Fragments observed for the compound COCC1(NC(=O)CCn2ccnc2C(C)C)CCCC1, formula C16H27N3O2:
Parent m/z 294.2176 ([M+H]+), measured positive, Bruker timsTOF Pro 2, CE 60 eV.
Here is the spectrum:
strong (>30%): 72.045 [C3H6NO+] 79.055 [C6H7+] 81.070 [C6H9+] 111.092 [C6H11N2+]
medium (5-30%): 69.045 [C3H5N2+] 77.039 [C6H5+] 95.061 [C5H7N2+] 96.068 [C5H8N2+] 123.092 [C7H11N2+]
